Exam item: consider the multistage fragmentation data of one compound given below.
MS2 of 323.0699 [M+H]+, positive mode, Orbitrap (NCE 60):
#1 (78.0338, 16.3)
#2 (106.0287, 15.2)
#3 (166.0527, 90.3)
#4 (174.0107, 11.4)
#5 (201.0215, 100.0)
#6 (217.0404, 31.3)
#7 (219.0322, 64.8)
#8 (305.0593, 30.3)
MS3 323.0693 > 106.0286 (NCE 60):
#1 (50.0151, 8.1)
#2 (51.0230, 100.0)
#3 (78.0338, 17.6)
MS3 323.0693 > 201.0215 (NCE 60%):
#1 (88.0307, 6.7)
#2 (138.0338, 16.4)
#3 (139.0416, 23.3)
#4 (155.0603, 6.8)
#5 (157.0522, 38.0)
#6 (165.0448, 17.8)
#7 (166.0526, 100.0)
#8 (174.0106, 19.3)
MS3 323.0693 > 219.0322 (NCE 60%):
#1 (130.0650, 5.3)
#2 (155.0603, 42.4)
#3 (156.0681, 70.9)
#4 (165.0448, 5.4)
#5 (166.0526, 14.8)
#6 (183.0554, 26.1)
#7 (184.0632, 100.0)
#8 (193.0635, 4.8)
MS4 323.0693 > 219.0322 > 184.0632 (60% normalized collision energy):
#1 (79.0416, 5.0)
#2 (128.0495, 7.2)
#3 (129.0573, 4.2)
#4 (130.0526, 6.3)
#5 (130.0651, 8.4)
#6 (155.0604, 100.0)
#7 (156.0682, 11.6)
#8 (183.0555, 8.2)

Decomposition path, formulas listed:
C17H12ClN4O+ -(C11H8ClN3)-> C6H4NO+
C17H12ClN4O+ -(C6H6N2O)-> C11H6ClN2+
1. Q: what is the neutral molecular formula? C17H11ClN4O
2. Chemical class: Organoheterocyclic compounds > Indoles and derivatives > Pyridoindoles
3. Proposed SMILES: c12ccncc1[nH]c1c(NC(=O)c3cccnc3)cc(Cl)cc12
